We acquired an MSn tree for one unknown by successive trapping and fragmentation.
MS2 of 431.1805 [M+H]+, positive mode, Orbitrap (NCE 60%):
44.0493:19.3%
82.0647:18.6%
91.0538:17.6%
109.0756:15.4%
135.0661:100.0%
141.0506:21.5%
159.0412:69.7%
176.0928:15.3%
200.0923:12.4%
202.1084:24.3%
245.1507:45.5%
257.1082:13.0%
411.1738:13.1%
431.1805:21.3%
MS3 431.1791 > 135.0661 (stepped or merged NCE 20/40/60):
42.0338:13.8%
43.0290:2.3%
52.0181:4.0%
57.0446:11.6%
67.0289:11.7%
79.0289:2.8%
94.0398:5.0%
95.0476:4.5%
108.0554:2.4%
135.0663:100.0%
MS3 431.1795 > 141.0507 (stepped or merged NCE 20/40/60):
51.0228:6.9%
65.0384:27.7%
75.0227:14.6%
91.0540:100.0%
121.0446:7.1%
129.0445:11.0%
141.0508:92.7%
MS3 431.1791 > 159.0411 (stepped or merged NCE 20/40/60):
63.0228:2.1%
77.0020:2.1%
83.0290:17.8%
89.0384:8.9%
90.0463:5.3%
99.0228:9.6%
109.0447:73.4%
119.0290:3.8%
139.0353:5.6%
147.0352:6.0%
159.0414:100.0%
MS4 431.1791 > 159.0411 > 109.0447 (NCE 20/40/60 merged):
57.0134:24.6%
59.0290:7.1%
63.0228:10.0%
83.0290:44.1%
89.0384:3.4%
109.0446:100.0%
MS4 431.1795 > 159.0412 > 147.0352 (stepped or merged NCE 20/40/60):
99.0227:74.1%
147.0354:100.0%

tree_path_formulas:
C21H22F3N6O+ -(C15H15F3N2O)-> C6H7N4+
C21H22F3N6O+ -(C13H15FN6O)-> C8H7F2+
1. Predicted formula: C21H21F3N6O
2. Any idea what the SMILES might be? c1cc2nnc(C)n2nc1N1CC2CN(C(=O)Cc3cccc(C(F)(F)F)c3)CC2C1
